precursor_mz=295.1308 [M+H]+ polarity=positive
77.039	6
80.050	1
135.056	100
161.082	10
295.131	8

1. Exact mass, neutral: 294.1229
2. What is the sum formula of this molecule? C15H14N6O
3. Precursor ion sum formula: C15H15N6O+
4. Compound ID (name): N-[3-(4H-1,2,4-triazol-3-yl)phenyl]-1H,4H,5H,6H-cyclopenta[c]pyrazole-3-carboxamide
5. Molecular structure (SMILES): c1ccc(-c2nnc[nH]2)cc1NC(=O)c1n[nH]c2c1CCC2
6. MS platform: Bruker timsTOF Pro 2
7. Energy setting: stepped 20/40/60 eV
8. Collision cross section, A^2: 178.6
